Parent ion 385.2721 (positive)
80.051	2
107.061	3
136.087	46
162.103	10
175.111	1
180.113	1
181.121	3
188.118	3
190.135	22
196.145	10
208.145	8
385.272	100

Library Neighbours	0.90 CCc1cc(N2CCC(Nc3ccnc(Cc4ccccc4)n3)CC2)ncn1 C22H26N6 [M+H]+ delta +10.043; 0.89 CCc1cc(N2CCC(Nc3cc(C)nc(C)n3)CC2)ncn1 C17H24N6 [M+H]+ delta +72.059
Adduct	[M+H]+
Formula	C21H32N6O
Smiles	CCc1cc(N2CCC(Nc3cc(COC)nc(C(C)(C)C)n3)CC2)ncn1
Instrument	Bruker timsTOF Pro 2
Collision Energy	stepped 20/40/60 eV
Ccs	203.9
